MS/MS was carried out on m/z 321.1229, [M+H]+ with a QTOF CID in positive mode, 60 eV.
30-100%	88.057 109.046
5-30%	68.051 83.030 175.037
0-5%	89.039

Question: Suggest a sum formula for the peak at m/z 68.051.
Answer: C4H6N+
Question: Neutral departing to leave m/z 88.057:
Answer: C10H10F3NO2
Question: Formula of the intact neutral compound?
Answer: C14H16F4N2O2
Question: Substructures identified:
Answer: amide; secondary amine; benzene ring; pyrrolidine; trifluoromethyl
Question: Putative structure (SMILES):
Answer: CN(Cc1ccccc1OC(F)(F)F)C(=O)C1CC(F)CN1
